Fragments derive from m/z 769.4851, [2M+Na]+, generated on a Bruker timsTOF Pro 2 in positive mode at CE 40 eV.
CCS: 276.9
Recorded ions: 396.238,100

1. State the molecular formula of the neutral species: C20H31N5O2
